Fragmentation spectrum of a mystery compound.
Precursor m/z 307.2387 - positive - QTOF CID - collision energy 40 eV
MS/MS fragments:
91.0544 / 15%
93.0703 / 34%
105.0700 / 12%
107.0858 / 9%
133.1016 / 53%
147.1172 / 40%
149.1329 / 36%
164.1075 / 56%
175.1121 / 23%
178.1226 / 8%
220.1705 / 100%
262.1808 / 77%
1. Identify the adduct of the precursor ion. [M+H]+
2. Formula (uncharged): C18H30N2O2
3. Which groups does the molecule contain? amide
4. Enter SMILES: CCNC(=O)CC12CC3CC(C1)CC(CC(=O)NCC)(C3)C2
